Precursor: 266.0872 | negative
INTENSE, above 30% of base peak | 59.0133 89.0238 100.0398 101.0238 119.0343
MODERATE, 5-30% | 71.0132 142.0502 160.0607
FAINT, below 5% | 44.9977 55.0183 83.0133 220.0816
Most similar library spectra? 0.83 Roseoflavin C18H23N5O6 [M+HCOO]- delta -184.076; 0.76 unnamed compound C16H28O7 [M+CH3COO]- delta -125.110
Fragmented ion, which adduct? [M+HCOO]-
Neutral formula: C8H15NO6
How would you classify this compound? Organic oxygen compounds > Organooxygen compounds
Elucidated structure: CC(=O)NC(C=O)C(O)C(O)C(O)CO
Detected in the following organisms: Phaseolus vulgaris, Homo sapiens
Instrument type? Orbitrap ID-X
Collision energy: 20% (normalized)
